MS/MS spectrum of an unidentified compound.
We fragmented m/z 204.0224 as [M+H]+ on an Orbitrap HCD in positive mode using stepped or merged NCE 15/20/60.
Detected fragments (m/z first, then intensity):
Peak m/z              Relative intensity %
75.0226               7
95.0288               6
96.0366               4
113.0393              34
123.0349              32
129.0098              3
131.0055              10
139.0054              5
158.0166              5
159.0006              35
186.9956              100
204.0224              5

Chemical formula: C8H7ClFNO2. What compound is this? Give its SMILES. NC(C(=O)O)c1ccc(Cl)c(F)c1.
